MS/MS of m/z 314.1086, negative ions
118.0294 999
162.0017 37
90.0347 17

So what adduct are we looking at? [M-H]-. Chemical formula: C15H17N5OS. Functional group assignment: methoxy; thioether; benzene ring; imidazole. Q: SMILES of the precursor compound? CCn1ccnc1CSc1nnc(-c2ccc(OC)cc2)[nH]1. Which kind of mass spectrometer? Bruker timsTOF Pro 2. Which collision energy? 60 eV. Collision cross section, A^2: 178.4.
